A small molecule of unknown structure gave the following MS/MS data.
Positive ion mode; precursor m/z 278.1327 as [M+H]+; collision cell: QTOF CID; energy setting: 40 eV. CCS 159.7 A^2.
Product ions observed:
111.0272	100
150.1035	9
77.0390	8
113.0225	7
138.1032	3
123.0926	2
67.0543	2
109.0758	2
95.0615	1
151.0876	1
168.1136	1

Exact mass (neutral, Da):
277.1249
Annotated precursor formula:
C14H20N3OS+
Fragmentation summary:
150.1035 C8H12N3+, 111.0272 C6H7S+
What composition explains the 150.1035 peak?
C8H12N3+
Determine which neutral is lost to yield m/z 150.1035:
C6H8OS
Which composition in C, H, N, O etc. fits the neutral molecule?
C14H19N3OS
From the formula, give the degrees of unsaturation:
7
Which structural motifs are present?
secondary amine; thiophene; imidazole
What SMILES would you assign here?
Cc1ccc(CNC2CCOC2c2nccn2C)s1
